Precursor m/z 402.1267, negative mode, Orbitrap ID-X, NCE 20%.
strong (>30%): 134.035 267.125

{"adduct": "[M+Cl]-", "formula": "C17H25N3O4S", "smiles": "N(C)S(=O)(=O)C1CCN(C(=O)NC2COc3c(C)cccc3C2)CC1"}
